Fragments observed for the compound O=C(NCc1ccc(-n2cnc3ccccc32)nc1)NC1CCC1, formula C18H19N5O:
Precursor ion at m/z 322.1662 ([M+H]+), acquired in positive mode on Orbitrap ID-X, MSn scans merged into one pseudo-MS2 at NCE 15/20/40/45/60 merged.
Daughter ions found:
Product m/z|I|annotation
251.093|100|C14H11N4O+
209.095|48|C13H11N3+
322.166|44|C18H20N5O+
208.087|13|C13H10N3+
206.117|10|
149.060|10|
181.076|7|
121.065|6|
225.114|6|C13H13N4+
121.028|5|
105.045|5|C6H5N2+
